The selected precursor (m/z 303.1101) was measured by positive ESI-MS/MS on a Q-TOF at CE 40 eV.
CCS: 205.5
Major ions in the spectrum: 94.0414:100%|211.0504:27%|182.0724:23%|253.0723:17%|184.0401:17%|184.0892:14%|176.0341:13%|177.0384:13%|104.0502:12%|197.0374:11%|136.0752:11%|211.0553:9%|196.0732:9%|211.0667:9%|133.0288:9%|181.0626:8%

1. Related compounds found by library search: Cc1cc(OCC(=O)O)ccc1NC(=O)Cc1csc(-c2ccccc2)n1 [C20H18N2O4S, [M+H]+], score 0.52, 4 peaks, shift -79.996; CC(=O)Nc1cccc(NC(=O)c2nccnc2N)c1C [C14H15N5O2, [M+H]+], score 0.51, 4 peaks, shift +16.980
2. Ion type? [M+H]+
3. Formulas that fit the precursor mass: C13H22Cl2F2O (+4.1 ppm), C14H14N4O4 (+4.4 ppm), C12H22ClF2O2P (+4.7 ppm), C9H20FN2O6P (-4.9 ppm), C12H16F2N4OS (+5.1 ppm); 49 CHNOPSFCl formulas within 10 ppm
4. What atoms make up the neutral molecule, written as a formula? C14H14N4O4
5. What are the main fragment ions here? 253.0723 C13H9N4O2+, 176.0341 C9H6NO3+, 136.0752 C8H10NO+, 104.0502 C7H6N+, 94.0414 C4H4N3+
6. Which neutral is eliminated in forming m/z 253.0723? CH6O2
7. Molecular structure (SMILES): COCc1cc(NC(=O)c2nccnc2N)cc(C(=O)O)c1
